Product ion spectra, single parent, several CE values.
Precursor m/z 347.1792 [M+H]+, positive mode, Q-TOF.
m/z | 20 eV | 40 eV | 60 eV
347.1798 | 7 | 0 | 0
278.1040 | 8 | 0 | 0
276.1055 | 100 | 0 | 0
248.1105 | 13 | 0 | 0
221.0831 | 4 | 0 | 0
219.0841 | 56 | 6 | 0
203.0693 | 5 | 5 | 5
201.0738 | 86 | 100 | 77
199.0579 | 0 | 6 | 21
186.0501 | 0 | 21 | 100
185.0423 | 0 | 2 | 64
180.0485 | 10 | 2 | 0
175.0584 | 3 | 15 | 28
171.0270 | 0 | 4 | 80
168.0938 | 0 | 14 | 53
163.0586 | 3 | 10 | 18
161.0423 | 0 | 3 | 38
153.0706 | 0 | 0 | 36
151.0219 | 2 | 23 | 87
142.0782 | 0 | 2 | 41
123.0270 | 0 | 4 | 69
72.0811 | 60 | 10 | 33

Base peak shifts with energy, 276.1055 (C15H18NO2S+) first, then 186.0501 (C12H10S+) at the top of the ramp.
Annotated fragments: 276.1055 C15H18NO2S+, 248.1105 C14H18NOS+, 219.0841 C13H15OS+, 201.0738 C13H13S+, 199.0579 C13H11S+, 186.0501 C12H10S+, 185.0423 C12H9S+, 180.0485 C9H10NOS+. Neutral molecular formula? C19H26N2O2S. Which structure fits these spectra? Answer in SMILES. Cc1ccc(SC2CCCC2)c(C(=O)NCC(=O)N2CCCC2)c1.
